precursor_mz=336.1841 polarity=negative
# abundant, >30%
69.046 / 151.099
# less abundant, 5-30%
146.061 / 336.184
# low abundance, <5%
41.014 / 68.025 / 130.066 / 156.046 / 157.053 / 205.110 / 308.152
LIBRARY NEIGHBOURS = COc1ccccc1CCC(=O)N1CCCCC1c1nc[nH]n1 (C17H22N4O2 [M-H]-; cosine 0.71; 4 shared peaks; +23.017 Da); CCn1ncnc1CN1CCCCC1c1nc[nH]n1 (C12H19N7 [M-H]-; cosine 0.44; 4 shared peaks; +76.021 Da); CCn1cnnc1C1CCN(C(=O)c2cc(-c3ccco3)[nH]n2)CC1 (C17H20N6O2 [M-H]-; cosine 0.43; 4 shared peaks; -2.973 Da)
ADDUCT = [M-H]-
FORMULA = C19H23N5O
PRECURSOR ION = C19H22N5O-
SMILES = CCn1cnnc1C1CCCCN1C(=O)Cc1c[nH]c2ccccc12
NAME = 1-[2-(4-ETHYL-4H-1,2,4-TRIAZOL-3-YL)PIPERIDIN-1-YL]-2-(1H-INDOL-3-YL)ETHAN-1-ONE
INSTRUMENT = Orbitrap ID-X
COLLISION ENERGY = NCE 45%
